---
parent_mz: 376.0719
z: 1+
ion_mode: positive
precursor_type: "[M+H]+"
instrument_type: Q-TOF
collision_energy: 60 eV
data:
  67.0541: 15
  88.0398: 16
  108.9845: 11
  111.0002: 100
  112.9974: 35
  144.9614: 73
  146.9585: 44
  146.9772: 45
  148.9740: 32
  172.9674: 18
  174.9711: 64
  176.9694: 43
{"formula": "C16H19Cl2NO5", "smiles": "C1COCCC1N(CC(=O)O)C(=O)CCOc1ccc(Cl)cc1Cl", "name": "2-[3-(2,4-dichlorophenoxy)-N-(oxan-4-yl)propanamido]acetic acid"}
